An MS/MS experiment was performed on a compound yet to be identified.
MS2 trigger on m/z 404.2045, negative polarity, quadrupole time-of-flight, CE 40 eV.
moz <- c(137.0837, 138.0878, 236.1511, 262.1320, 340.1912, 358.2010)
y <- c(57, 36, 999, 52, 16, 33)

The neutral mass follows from [M+HCOO]- as 404.2045 - 44.9982 = 359.2063 Da.
Of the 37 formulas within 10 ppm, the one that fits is C17H25N7O2 (-1.9 ppm, RDBE 9).
Interpreting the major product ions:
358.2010 C17H24N7O2-, loss of formic acid from the adduct (CH2O2)
262.1320 C12H16N5O2-, loss of C6H10N2O2
236.1511 C11H18N5O-, loss of C7H8N2O3
137.0837 C6H9N4-, loss of C12H17N3O4
Likely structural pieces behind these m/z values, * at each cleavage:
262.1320 *C(=O)NC1CCOCC1Nc1cc(N(C)C)ncn1
236.1511 *NC1CCOCC1Nc1cc(N(C)C)ncn1
137.0837 *Nc1cc(N(C)C)ncn1
All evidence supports C17H25N7O2 with the connectivity CN(C)c1cc(NC2COCCC2NC(=O)Cc2cnn(C)c2)ncn1.
